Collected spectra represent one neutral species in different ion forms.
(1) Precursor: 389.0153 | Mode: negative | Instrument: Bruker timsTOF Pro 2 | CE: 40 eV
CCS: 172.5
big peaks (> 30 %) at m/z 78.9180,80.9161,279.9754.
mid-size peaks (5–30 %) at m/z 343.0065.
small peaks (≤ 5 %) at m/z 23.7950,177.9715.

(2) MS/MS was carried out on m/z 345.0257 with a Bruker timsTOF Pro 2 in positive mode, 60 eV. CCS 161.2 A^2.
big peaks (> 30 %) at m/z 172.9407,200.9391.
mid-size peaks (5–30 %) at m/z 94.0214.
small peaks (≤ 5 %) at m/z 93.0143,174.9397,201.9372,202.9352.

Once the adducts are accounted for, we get 344.0171 from 389.0153 as [M+HCOO]-, 344.0184 from 345.0257 as [M+H]+.
Molecular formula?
C13H14BrFN2O3
Exercise: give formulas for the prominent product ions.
from the [M+HCOO]- precursor, 343.0065 C13H13BrFN2O3-, 279.9754 C12H8BrFNO-, 78.9180 Br-
Annotated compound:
1-(2-bromo-5-fluorobenzoyl)-3-hydroxypiperidine-3-carboxamide
Structure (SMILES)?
NC(=O)C1(O)CCCN(C(=O)c2cc(F)ccc2Br)C1
